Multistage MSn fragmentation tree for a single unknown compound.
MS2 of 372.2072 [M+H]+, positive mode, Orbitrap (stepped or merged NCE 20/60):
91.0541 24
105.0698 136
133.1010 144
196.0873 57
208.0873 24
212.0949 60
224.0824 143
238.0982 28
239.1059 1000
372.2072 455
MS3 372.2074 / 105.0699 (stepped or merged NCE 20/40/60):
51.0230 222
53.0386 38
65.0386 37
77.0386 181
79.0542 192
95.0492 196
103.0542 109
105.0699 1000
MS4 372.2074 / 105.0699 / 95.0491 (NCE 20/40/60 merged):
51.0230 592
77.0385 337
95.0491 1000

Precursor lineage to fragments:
C24H26N3O+, minus C16H17N3O gives C8H9+
Which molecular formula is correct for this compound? C24H25N3O. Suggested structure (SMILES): c1(C(C)C)ccc(CNc2ccc3c(c2)ncn3-c2ccc(OC)cc2)cc1.
